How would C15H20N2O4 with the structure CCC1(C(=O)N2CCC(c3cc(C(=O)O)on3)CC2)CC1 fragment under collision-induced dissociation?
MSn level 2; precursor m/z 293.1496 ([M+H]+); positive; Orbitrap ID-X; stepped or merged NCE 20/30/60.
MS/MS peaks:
mz:41.0384 y:15; mz:67.0539 y:2; mz:69.0695 y:50; mz:97.0645 y:100; mz:180.0652 y:2; mz:197.0918 y:2; mz:223.0714 y:2; mz:293.1496 y:15
